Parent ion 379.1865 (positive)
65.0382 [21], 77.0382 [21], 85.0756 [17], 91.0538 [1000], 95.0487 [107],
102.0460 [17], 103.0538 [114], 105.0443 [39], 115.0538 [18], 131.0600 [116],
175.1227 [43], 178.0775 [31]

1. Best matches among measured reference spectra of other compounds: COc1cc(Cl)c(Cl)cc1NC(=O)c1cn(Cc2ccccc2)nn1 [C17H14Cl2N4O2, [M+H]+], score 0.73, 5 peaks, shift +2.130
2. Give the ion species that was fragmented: [M+H]+
3. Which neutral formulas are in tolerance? C18H32FO3PS (-0.4 ppm), C20H22N6O2 (-3.2 ppm), C14H26F4N2O5 (+3.8 ppm), C12H23FN8O5 (+4.4 ppm), C14H27ClF4N4O (-4.6 ppm); 42 CHNOPSFCl formulas within 5 ppm
4. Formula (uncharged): C20H22N6O2
5. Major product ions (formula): 175.1227 C11H15N2+, 103.0538 C8H7+, 91.0538 C7H7+
6. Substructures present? tertiary amine, carbamate, benzene ring, piperazine
7. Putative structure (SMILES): O=C(OCc1ccccc1)N1CCN(C(c2ccccc2)c2nn[nH]n2)CC1
8. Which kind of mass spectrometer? Orbitrap ID-X
9. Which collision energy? 60% (normalized)
